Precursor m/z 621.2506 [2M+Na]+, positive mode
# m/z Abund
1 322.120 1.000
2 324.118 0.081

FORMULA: C13H21N3O3S
INSTRUMENT: Bruker timsTOF Pro 2
COLLISION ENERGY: stepped 20/40/60 eV
CCS: 253.0
